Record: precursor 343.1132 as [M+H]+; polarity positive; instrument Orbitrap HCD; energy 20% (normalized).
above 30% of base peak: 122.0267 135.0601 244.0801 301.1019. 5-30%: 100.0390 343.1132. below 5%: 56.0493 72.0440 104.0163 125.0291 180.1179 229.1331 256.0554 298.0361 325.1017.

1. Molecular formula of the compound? C15H19FN2O4S
2. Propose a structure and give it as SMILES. CC(=O)NCC(=O)N1CCC(c2ccccc2F)S(=O)(=O)CC1
